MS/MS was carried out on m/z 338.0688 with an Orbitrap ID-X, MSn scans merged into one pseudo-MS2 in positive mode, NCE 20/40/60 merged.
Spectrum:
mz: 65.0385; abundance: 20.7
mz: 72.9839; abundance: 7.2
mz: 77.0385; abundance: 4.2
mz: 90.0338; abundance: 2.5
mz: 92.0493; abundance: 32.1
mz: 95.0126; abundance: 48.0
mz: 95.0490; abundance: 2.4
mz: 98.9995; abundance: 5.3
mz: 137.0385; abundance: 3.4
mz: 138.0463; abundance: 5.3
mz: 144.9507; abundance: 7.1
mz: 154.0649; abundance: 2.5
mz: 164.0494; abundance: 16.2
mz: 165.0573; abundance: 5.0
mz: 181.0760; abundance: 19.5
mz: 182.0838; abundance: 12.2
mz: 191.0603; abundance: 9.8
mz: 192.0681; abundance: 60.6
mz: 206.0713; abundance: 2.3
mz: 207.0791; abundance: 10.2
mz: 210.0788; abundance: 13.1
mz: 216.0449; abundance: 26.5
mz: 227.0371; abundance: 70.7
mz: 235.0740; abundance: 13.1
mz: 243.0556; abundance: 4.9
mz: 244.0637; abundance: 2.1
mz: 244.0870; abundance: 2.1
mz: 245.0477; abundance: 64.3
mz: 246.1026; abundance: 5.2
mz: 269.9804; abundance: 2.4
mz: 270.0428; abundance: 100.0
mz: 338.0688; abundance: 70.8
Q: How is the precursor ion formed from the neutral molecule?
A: [M+H]+
Q: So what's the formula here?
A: C18H12ClN3O2
Q: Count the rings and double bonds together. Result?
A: 14
Q: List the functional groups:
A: amide, benzene ring, furan, imidazole, aryl chloride
Q: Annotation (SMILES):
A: O=C(Nc1ccc(Cl)c(-c2nc3ccccc3[nH]2)c1)c1ccco1
